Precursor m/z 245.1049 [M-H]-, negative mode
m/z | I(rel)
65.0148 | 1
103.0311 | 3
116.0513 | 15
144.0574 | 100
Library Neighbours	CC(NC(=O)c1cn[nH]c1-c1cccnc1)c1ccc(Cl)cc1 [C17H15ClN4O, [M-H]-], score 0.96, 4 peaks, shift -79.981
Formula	C12H14N4O2
Precursor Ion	C12H13N4O2-
Smiles	O=C(NCCCO)c1cc(-c2ccncc2)[nH]n1
Name	N-(3-hydroxypropyl)-5-(pyridin-4-yl)-1H-pyrazole-3-carboxamide
Instrument	Bruker timsTOF Pro 2
Collision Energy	40 eV
Ccs	158.5
